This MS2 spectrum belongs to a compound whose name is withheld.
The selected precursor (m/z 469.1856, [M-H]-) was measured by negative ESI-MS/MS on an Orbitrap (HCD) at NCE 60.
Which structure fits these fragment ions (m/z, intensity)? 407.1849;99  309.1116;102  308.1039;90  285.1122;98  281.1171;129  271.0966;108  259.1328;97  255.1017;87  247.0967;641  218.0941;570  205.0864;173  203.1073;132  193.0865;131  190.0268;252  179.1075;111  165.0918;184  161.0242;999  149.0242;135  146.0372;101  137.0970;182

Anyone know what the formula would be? C26H30O8. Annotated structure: CCCCCc1cc2cc(O)cc(Oc3c(O)cc(O)c(C(=O)O)c3CCCCC)c2c(=O)o1.
